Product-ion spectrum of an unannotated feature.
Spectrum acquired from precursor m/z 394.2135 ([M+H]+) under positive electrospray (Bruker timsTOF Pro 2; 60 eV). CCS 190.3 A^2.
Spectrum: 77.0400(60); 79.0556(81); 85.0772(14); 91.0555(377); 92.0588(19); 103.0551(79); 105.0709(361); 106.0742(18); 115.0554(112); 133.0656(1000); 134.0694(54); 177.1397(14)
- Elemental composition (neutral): C23H27N3O3
- Please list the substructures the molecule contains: amide, tertiary amine, benzene ring, piperazine
- Structural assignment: O=C(NCC(=O)N1CCN(Cc2ccccc2)CC1)C1OCCc2ccccc21
- Name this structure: N-[2-(4-benzylpiperazin-1-yl)-2-oxoethyl]-3,4-dihydro-1H-2-benzopyran-1-carboxamide
